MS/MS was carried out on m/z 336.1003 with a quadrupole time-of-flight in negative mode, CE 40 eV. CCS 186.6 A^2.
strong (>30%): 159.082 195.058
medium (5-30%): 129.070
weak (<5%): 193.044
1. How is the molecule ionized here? [M-H]-
2. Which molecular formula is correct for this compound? C17H20ClNO4
3. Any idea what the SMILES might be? O=C(O)C1CCN(C(=O)C2(c3ccc(Cl)cc3)CCOCC2)C1
